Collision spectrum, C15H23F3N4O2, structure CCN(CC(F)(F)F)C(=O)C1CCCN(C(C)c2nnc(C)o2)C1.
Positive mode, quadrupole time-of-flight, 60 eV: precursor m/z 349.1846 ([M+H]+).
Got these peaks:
68.0495:33 70.0648:69 80.0490:34 81.0698:42 82.0649:206 91.0540:39 92.0308:22 94.0653:20 96.0809:179 106.0101:82 108.0807:83 110.0965:999 112.0369:87 126.0163:112 138.0914:52 140.0685:141 208.0949:50 265.1533:74
CCS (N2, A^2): 177.0
